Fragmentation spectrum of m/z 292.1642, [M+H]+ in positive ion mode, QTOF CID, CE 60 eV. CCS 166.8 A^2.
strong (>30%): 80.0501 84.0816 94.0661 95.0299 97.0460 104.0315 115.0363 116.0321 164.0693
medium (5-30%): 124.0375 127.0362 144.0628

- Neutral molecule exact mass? 291.1558
- From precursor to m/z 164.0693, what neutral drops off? C6H12N2O
- What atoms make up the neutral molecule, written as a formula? C13H20F3N3O
- Detected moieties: amide; secondary amine; piperidine; pyrrolidine; trifluoromethyl
- Inferred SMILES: CNC1CC(C(=O)NCC23CNCC2(C(F)(F)F)C3)C1
